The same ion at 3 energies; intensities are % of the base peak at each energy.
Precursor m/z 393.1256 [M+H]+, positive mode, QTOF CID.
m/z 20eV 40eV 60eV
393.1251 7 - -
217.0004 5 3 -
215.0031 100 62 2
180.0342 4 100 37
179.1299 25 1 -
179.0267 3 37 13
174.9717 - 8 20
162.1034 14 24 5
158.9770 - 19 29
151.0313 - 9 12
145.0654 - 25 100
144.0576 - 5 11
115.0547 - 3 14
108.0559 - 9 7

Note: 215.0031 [C10H9Cl2O+] is the top peak at low CE, replaced by 145.0654 [C10H9O+] once the energy is high.
Q: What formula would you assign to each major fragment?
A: 215.0031 C10H9Cl2O+; 179.1299 C9H15N4+; 179.0267 C10H8ClO+; 174.9717 C7H5Cl2O+; 162.1034 C9H12N3+; 158.9770 C7H5Cl2+; 151.0313 C9H8Cl+; 145.0654 C10H9O+
Q: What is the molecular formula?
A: C19H22Cl2N4O
Q: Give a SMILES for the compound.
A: Clc1ccc2c(c1Cl)OCCCC2NC1CCN(c2ncccn2)CC1
